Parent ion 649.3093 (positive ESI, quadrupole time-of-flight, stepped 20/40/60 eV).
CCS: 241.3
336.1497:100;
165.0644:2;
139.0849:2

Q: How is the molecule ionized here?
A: [2M+Na]+
Q: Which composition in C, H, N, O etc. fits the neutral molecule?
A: C15H21F2N3O2
Q: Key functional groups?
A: amide, urea, benzene ring, aryl fluoride
Q: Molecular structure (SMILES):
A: CC(NC(=O)NCC(C)c1ccc(F)cc1F)C(=O)N(C)C
Q: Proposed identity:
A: (2S)-2-({[2-(2,4-difluorophenyl)propyl]carbamoyl}amino)-N,N-dimethylpropanamide
